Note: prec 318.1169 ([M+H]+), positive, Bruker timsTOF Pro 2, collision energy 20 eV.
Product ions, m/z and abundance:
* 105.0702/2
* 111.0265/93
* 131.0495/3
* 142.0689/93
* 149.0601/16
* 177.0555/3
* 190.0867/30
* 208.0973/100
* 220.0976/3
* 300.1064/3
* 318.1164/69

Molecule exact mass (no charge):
317.1086
Which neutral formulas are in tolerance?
C14H18ClF2N3O (-3.2 ppm), C17H19NO3S (+3.3 ppm), C9H16ClN9O2 (-6.1 ppm); 45 CHNOPSFCl formulas within 10 ppm
What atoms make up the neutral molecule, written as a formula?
C17H19NO3S
Ion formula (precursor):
C17H20NO3S+
Which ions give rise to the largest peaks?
208.0973 C11H14NO3+, 190.0867 C11H12NO2+, 149.0601 C9H9O2+, 142.0689 C7H12NS+, 111.0265 C6H7S+
What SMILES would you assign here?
CN(CCc1cccs1)C(=O)CCc1ccc(C(=O)O)cc1
